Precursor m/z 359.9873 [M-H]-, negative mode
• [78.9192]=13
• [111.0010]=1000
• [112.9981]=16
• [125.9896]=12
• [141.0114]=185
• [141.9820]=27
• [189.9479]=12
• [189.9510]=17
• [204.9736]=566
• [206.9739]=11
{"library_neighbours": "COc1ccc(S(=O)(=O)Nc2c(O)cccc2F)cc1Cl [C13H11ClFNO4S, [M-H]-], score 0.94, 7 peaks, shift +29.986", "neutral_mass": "360.9942", "candidate_formulas": "C14H13Cl2NO4S (+0.9 ppm), C10H14ClFNO6PS (-1.7 ppm), C10H13Cl2NO9 (-6.0 ppm), C13H10ClF2N3OS2 (+6.6 ppm), C11H9Cl2N5O5 (-9.7 ppm); 134 CHNOPSFCl formulas within 10 ppm", "formula": "C14H13Cl2NO4S", "precursor_ion": "C14H12Cl2NO4S-", "fragments": "204.9736 C7H6ClO3S-, 141.0114 C7H6ClO-, 111.0010 C6H4Cl-", "smiles": "COc1ccc(S(=O)(=O)Nc2cc(Cl)cc(C)c2O)cc1Cl", "instrument": "Bruker timsTOF Pro 2", "collision_energy": "40 eV", "ccs": "176.9"}
